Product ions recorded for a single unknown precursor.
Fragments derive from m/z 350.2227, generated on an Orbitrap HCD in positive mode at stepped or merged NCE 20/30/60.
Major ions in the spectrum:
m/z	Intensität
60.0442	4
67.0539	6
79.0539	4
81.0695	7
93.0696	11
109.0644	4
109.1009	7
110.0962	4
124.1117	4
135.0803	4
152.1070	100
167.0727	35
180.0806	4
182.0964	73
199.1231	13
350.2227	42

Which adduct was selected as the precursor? [M+H]+. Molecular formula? C22H27N3O. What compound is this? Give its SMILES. CC(NC(=O)CC1CC2CCC(C1)N2)c1ccc(-c2ccncc2)cc1.
